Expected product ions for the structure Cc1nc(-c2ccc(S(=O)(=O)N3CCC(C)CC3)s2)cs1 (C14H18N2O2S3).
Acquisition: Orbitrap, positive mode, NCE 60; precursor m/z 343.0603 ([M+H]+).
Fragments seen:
42.0339; 16 C2H4N+
56.0495; 41 C3H6N+
98.0964; 58 C6H12N+
136.0216; 15
138.9671; 51
139.9749; 65
167.9937; 86 C7H6NS2+
178.9860; 33 C8H5NS2+
179.9937; 98 C8H6NS2+
181.0016; 100 C8H7NS2+
182.0094; 20 C8H8NS2+
195.9886; 77 C8H6NOS2+
